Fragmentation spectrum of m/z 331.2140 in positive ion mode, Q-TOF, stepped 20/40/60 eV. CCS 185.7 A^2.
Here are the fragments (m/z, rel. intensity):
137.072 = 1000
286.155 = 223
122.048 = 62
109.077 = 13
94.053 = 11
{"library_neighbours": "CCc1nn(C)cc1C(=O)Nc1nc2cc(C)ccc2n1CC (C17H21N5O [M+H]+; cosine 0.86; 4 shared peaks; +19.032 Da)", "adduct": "[M+H]+", "candidate_formulas": "C11H26N10S (+1.4 ppm), C18H26N4O2 (+3.5 ppm), C15H30N4O2S (-6.7 ppm), C15H27F5N2 (-8.2 ppm); 19 CHNOPSFCl formulas within 10 ppm", "formula": "C18H26N4O2", "fragments": "286.155 C16H20N3O2+, 137.072 C7H9N2O+, 122.048 C6H6N2O+", "smiles": "CCc1c(C(=O)NCC(c2ccc(OC)cc2)N(C)C)cnn1C"}
